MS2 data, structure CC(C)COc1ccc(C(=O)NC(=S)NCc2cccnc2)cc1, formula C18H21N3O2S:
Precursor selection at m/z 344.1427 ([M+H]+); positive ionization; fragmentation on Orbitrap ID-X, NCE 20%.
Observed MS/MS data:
> 30 %: m/z 151.0324, 344.1427
5–30 %: m/z 177.0911, 109.0759, 194.1177
